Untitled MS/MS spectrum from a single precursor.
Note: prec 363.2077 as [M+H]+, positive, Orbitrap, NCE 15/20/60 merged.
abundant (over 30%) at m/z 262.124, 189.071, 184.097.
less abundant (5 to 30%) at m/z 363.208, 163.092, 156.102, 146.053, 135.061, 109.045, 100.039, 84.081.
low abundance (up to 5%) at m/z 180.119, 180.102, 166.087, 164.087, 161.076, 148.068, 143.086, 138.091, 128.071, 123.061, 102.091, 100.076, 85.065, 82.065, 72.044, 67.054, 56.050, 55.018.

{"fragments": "262.124 C15H17FNO2+, 189.071 C12H10FO+, 184.097 C9H14NO3+", "formula": "C20H27FN2O3", "smiles": "CC1Cc2cc(F)ccc2C(C)N1C(=O)CCC(=O)N1CCC(O)CC1"}
